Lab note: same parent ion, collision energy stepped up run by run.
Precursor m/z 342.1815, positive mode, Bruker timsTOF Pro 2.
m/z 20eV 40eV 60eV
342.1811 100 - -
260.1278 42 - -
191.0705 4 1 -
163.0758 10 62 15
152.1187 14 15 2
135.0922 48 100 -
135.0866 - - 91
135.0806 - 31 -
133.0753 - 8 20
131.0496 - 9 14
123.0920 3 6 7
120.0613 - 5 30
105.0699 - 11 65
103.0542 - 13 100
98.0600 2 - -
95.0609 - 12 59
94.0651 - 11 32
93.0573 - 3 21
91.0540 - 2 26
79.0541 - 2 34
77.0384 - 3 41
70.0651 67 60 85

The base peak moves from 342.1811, C19H24N3O3+, at the lowest energy to 103.0542, C8H7+, at the highest.
- Which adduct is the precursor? [M+H]+
- Major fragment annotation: 260.1278 C15H18NO3+; 163.0758 C10H11O2+; 152.1187 C8H14N3+; 135.0922 C8H11N2+; 135.0806 C9H11O+; 133.0753 C8H9N2+; 131.0496 C9H7O+; 105.0699 C8H9+
- Predicted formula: C19H23N3O3
- Best-matching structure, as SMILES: COc1cccc2c1OCC(C(=O)N1CCCC1c1cnn(C)c1)C2
